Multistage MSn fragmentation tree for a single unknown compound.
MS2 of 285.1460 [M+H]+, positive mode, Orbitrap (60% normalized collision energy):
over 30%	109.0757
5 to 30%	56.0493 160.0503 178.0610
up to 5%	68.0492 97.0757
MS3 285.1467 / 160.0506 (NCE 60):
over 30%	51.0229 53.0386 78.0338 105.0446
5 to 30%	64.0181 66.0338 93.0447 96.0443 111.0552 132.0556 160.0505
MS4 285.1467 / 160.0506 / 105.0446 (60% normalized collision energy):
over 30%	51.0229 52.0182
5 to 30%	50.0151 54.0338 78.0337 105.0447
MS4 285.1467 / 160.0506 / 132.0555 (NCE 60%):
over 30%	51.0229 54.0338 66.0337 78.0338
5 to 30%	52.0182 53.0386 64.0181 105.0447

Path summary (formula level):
C14H17N6O+, minus C6H11N3 gives C8H6N3O+, minus C2HNO gives C6H5N2+
C14H17N6O+, minus C6H11N3 gives C8H6N3O+, minus CO gives C7H6N3+
1. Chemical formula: C14H16N6O
2. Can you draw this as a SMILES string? Cc1ccn2ncc(C(=O)NCc3cnn(C)c3C)c2n1
